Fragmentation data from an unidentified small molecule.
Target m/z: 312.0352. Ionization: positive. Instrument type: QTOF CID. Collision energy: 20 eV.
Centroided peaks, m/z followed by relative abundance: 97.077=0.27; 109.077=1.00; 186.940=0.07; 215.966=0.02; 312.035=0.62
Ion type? [M+H]+
Molecular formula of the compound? C12H14BrN3O2
Inferred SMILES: Cc1cc(Br)oc1C(=O)NCc1cnn(C)c1C
